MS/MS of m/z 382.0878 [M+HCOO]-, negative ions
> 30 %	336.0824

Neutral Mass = 337.0896
Formula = C15H16FN3O3S
Fragments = 336.0824 C15H15FN3O3S-
Smiles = c1nc(CC(=O)Nc2cccc(S(=O)(=O)N(C)C)c2)ccc1F
Instrument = Orbitrap ID-X
Collision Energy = NCE 15
